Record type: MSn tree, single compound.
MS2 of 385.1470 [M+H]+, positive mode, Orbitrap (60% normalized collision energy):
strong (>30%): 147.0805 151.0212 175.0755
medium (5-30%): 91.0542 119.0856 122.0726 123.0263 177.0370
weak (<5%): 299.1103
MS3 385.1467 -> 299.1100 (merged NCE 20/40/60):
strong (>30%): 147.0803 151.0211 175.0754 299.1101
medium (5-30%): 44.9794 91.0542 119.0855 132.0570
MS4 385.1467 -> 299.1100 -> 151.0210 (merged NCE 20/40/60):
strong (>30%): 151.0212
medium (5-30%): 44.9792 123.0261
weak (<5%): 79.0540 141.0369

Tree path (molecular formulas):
C22H25O4S+ -(C4H6O2)-> C18H19O2S+ -(C10H12O)-> C8H7OS+
Molecular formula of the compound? C22H24O4S. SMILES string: CSc1ccc(C(=O)C=Cc2cc(C)c(OC(C)(C)C(=O)O)c(C)c2)cc1. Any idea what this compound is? Elafibranor.
